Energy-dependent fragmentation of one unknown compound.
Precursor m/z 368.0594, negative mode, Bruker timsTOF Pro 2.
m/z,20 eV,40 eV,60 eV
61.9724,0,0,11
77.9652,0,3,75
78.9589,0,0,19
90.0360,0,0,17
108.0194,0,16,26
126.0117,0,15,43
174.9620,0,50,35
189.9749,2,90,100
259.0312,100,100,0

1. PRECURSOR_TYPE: [M+HCOO]-
2. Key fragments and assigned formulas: 77.9652 NO2S-; 61.9724 NOS-
3. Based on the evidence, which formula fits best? C15H14FNO4S
4. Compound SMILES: Cc1cccc(S(=O)(=O)NCc2cccc3c2OCO3)c1F
